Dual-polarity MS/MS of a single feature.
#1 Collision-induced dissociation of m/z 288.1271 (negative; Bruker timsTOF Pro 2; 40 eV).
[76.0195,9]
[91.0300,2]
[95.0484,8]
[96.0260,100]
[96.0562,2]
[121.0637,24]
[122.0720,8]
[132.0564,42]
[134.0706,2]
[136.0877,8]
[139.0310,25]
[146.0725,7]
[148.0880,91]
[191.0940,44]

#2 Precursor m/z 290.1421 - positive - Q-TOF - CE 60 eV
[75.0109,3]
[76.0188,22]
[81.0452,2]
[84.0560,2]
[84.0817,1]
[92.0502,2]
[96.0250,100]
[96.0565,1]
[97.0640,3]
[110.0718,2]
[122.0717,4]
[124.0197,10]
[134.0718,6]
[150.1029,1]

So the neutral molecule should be 289.1344 from 288.1271 as [M-H]-, 289.1348 from 290.1421 as [M+H]+.
Write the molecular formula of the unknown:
C14H16FN5O
What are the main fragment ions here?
from the [M-H]- precursor, 191.0940 C9H11N4O-; 148.0880 C8H10N3-; 139.0310 C6H4FN2O-; 132.0564 C7H6N3-; 96.0260 C5H3FN-
Enter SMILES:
C1CCC(c2n[nH]c(C)n2)N(C(=O)c2cncc(F)c2)C1
